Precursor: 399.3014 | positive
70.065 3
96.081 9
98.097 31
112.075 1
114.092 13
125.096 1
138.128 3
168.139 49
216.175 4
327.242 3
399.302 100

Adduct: [M+H]+
Candidate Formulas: C16H40FN6O2P (+1.7 ppm), C25H38N2O2 (+2.0 ppm), C20H38F4N2O (+5.3 ppm); 24 CHNOPSFCl formulas within 10 ppm
Formula: C25H38N2O2
Fragments: 216.175 C15H22N+, 168.139 C10H18NO+, 114.092 C6H12NO+, 98.097 C6H12N+, 96.081 C6H10N+
Smiles: C1CN(C(=O)CN2CCC(OC3CCC3)CC2)CCC1CCc1ccc(C)cc1
Name: 2-(4-cyclobutoxypiperidin-1-yl)-1-{4-[2-(4-methylphenyl)ethyl]piperidin-1-yl}ethan-1-one
Instrument: Bruker timsTOF Pro 2
Collision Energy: stepped 20/40/60 eV
Ccs: 218.7
